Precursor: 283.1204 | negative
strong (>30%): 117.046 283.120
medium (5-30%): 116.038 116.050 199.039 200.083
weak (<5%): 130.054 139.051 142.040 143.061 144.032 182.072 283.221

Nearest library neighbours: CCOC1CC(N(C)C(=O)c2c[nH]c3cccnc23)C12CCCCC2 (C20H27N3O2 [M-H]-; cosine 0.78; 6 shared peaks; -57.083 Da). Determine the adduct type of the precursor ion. [M-H]-. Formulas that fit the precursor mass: C7H18ClFN8O (+0.2 ppm), C15H16N4O2 (+1.2 ppm), C9H22Cl2N6 (-2.2 ppm), C12H17FN4O3 (-2.8 ppm), C9H21ClN4O4 (+9.0 ppm); 26 CHNOPSFCl formulas within 10 ppm. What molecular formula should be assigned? C15H16N4O2. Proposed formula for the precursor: C15H15N4O2-. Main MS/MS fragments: 200.083 C11H10N3O-; 199.039 C10H5N3O2-; 182.072 C11H8N3-; 117.046 C7H5N2-; 116.038 C7H4N2-. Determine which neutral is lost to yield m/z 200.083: C4H5NO. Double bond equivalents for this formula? 10. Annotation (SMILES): O=C(c1nc2ccccc2[nH]1)N1CCN(C2CC2)C(=O)C1. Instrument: Bruker timsTOF Pro 2. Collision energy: stepped 20/40/60 eV. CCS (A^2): 171.4.
